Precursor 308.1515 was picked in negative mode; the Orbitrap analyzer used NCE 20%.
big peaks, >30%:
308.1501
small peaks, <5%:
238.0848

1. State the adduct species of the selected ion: [M-H]-
2. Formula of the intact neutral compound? C17H19N5O
3. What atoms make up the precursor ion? C17H18N5O-
4. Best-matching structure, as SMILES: [nH]1c(-c2cccc(C)c2)nc2nc(CN3CCCC3)cc(=O)n12
5. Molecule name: 2-(3-METHYLPHENYL)-5-[(PYRROLIDIN-1-YL)METHYL]-4H,7H-[1,2,4]TRIAZOLO[1,5-A]PYRIMIDIN-7-ONE
